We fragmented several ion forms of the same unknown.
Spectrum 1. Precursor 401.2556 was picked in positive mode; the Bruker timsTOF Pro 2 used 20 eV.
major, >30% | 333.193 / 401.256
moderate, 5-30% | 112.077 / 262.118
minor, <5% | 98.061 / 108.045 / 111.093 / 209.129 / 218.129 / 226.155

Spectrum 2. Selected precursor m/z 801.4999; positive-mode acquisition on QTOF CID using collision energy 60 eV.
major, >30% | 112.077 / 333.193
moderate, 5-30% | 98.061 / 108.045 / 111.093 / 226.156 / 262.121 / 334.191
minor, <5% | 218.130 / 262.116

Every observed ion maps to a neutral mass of 400.2483 from 401.2556 as [M+H]+, 400.2463 from 801.4999 as [2M+H]+.
FORMULA: C22H32N4O3
FRAGMENTS: from the [2M+H]+ precursor, 333.193 C17H25N4O3+, 226.156 C11H20N3O2+, 112.077 C6H10NO+, 108.045 C6H6NO+, 98.061 C5H8NO+
SMILES: O=C(NCc1ccc(OC2CCCC2)nc1)C1CCN(C(=O)N2CCCC2)CC1
